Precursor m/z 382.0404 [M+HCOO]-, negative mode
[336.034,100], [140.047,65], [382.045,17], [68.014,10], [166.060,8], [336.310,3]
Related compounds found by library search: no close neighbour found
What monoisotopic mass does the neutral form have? 337.0426
What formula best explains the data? C14H16BrN3O2
Main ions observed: 336.034 C14H15BrN3O2-; 166.060 C7H8N3O2-; 140.047 C5H6N3O2-; 68.014 C3H2NO-
Name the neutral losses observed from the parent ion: CH2O2 (formic acid from the adduct) to 336.034
Any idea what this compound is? 1-[1-(4-bromophenyl)propan-2-yl]-3-[(1,2-oxazol-3-yl)methyl]urea
What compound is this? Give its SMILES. CC(Cc1ccc(Br)cc1)NC(=O)NCc1ccon1
MS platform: Bruker timsTOF Pro 2
Collision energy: 20 eV
Collision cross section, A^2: 179.9
